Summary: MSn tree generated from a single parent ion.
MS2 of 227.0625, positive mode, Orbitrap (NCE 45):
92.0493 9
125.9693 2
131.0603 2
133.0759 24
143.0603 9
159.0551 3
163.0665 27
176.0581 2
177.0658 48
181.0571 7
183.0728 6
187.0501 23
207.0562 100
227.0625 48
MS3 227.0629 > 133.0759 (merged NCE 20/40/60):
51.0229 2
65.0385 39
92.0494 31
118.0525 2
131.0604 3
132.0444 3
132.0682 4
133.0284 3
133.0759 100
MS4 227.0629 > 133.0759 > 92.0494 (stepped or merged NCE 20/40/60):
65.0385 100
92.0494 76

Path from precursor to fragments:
C10H9F2N2O2+ -(C2F2O2)-> C8H9N2+ -(C2H3N)-> C6H6N+
1. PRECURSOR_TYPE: [M+H]+
2. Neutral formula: C10H8F2N2O2
3. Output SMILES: n1c(C(F)F)n(C)c2ccc(C(=O)O)cc12
4. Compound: 2-(difluoromethyl)-1-methyl-1H-1,3-benzodiazole-5-carboxylic acid
